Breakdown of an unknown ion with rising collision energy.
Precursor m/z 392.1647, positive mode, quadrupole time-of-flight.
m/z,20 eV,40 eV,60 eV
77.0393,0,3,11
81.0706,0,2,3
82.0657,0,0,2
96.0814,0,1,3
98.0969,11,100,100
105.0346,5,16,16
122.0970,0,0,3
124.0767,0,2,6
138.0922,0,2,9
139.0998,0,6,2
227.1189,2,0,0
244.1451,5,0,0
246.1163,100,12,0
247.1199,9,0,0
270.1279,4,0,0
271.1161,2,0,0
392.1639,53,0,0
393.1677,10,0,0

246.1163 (C11H20NO3S+) rules the low-energy spectrum, and 98.0969 (C6H12N+) rules the high-energy one.
{"adduct": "[M+H]+", "formula": "C19H25N3O4S", "smiles": "CCCS(=O)(=O)CC(=O)N1CCCCCC1c1noc(-c2ccccc2)n1"}
